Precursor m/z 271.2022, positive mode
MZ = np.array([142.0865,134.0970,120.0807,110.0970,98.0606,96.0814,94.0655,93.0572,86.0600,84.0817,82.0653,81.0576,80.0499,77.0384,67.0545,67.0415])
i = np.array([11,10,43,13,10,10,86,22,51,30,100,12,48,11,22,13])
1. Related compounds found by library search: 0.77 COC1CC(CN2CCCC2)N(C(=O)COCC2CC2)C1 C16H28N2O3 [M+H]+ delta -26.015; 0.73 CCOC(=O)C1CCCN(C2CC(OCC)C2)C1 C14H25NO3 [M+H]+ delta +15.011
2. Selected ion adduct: [M+H]+
3. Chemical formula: C14H26N2O3
4. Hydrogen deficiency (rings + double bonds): 3
5. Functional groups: amide, methoxy, tertiary amine, pyrrolidine
6. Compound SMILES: CCOCC(=O)N1CC(OC)CC1CN1CCCC1
7. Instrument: Bruker timsTOF Pro 2
8. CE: 60 eV
9. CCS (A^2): 163.7
